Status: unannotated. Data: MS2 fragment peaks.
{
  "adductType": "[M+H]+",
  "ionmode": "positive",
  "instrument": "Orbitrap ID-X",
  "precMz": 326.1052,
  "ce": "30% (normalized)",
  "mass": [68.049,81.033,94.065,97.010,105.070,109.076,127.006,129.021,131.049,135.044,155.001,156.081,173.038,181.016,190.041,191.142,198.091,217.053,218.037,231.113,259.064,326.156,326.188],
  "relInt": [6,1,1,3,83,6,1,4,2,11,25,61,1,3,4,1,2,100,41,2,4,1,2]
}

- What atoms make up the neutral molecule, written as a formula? C18H16ClN3O
- Annotated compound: EiM08-39230
- Suggested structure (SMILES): O=C(CC(c1ccccc1)n1cccc1)Nc1ccc(Cl)nc1
